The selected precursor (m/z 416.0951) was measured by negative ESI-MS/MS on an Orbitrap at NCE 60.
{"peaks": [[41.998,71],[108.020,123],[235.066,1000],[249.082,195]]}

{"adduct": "[M-H]-", "neutral_mass": "417.1026", "formula": "C19H20ClN5O2S", "diagnostic_ions": "41.998 = cyanate", "smiles": "Cc1ccc(Cl)cc1NC(=O)Cn1cnc2nc(N3CCCCC3)sc2c1=O"}
